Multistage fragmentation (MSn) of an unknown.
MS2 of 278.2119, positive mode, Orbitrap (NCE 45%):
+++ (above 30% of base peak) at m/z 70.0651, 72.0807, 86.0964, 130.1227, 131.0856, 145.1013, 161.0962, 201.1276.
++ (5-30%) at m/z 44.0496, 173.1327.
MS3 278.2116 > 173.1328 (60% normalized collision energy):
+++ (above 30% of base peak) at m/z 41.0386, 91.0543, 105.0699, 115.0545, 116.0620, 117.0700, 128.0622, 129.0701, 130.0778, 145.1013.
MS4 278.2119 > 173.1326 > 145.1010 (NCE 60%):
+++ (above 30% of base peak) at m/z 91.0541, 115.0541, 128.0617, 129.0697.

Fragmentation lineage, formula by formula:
C17H28NO2+ -(C4H11NO2)-> C13H17+ -(C2H4)-> C11H13+
adduct	[M+H]+
formula	C17H27NO2
smiles	Cc1ccc(OCC(O)C(C)NC(C)C)c2c1CCC2
name	Zenidolol
